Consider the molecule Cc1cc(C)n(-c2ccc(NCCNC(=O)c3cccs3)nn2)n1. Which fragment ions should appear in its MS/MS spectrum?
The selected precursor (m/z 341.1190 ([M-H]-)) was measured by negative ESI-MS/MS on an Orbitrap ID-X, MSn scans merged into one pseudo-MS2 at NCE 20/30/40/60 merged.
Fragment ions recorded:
- 30-100%: 41.9981 [CNO-] 82.9955 [C4H3S-] 188.0938 [C9H10N5-] 257.1151 [C12H13N6O-] 341.1186 [C16H17N6OS-]
- 5-30%: 95.0614 [C5H7N2-]
- 0-5%: 64.0190 [C4H2N-]
